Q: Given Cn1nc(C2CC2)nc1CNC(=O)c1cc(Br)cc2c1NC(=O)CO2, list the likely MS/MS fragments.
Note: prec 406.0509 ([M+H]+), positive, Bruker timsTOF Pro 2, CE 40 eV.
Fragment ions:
tall [over 30%]:
136.088 [C7H10N3+] 153.114 [C7H13N4+] 253.945 [C9H5BrNO3+]
medium [5 to 30%]:
95.061 96.069 124.087 [C6H10N3+] 225.950 [C8H5BrNO2+]
short [up to 5%]:
119.037 197.956 [C7H5BrNO+]
